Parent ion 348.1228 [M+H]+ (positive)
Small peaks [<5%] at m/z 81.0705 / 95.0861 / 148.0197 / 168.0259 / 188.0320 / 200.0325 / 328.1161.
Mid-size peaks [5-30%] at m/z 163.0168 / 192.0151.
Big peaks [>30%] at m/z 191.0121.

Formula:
C16H17F4NO3
Which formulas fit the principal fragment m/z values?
191.0121 C8H3F4O+; 163.0168 C7H3F4+; 148.0197 C8H3FNO+; 95.0861 C7H11+
Which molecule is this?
2-{1-[4-fluoro-2-(trifluoromethyl)benzoyl]azepan-4-yl}acetic acid
Putative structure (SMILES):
O=C(O)CC1CCCN(C(=O)c2ccc(F)cc2C(F)(F)F)CC1
MS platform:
Bruker timsTOF Pro 2
Collision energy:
40 eV
CCS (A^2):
169.6
